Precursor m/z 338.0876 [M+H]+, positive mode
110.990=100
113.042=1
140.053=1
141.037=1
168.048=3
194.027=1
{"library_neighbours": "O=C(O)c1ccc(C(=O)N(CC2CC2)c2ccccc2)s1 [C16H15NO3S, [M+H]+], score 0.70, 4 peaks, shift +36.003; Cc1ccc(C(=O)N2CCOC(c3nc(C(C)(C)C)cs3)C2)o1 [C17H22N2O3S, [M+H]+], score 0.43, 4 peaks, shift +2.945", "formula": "C16H19NO3S2", "smiles": "c1(NC(=O)c2cccs2)sc(C)c(CC)c1C(=O)OC(C)C", "instrument": "Orbitrap ID-X", "collision_energy": "60% (normalized)"}
